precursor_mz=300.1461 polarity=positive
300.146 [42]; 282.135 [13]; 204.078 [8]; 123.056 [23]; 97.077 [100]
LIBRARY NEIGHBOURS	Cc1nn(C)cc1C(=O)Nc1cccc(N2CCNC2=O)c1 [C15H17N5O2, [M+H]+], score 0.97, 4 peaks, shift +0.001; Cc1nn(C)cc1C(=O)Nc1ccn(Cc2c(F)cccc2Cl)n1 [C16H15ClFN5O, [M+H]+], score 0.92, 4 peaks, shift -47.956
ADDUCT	[M+H]+
FORMULA	C15H17N5O2
NEUTRAL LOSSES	H2O (water) to 282.135
SMILES	Cc1c(C(=O)Nc2cccc(N3CCNC3=O)c2)cnn1C
INSTRUMENT	Bruker timsTOF Pro 2
COLLISION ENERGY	20 eV
CCS	166.2
